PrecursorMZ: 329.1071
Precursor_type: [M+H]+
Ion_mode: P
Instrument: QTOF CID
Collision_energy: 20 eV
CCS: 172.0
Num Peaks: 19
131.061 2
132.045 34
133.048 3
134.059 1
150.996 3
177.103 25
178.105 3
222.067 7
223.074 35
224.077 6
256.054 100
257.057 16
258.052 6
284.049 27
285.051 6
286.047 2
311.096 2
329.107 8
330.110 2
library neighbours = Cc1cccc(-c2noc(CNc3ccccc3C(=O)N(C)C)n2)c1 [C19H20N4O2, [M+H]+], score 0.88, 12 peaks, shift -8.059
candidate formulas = C16H16N4O2S (+1.3 ppm), C10H22Cl2N6S (-1.7 ppm), C13H18Cl2N6 (+8.6 ppm); 73 CHNOPSFCl formulas within 10 ppm
formula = C16H16N4O2S
fragments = 284.049 C14H10N3O2S+, 256.054 C13H10N3OS+, 177.103 C10H13N2O+, 132.045 C8H6NO+
smiles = c1ccc(NCc2nc(-c3cccs3)no2)c(C(=O)N(C)C)c1
name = N,N-dimethyl-2-({[3-(thiophen-2-yl)-1,2,4-oxadiazol-5-yl]methyl}amino)benzamide
